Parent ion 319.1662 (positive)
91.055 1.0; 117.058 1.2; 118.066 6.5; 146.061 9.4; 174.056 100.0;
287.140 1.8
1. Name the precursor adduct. [M+H]+
2. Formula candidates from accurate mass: C12H25F3N2O2S (+0.1 ppm), C17H28ClFS (+1.6 ppm), C20H21F3 (-1.9 ppm), C17H22N2O4 (+3.0 ppm), C17H25ClF2O (+8.6 ppm); 35 CHNOPSFCl formulas within 10 ppm
3. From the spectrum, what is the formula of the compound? C17H22N2O4
4. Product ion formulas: 174.056 C10H8NO2+, 146.061 C9H8NO+, 118.066 C8H8N+
5. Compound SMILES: C(OC)C1CC(OC)CN1C(=O)c1ccc2c(c1)CCC(=O)N2
6. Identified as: 6-[(2S,4S)-4-methoxy-2-(methoxymethyl)pyrrolidine-1-carbonyl]-1,2,3,4-tetrahydroquinolin-2-one
7. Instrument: Bruker timsTOF Pro 2
8. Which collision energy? 40 eV
9. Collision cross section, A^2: 178.9
